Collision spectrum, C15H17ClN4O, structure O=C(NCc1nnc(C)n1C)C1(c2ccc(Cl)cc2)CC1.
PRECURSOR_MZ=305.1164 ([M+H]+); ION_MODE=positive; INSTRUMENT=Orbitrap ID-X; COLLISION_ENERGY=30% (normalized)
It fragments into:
 m/z (Th)    Height annotation
  110.071        17   C5H8N3+
  115.054         4     C9H7+
  116.062         3     C9H8+
  151.031       100   C9H8Cl+
  163.111         5
  179.026         3 C10H8ClO+
  305.118        20
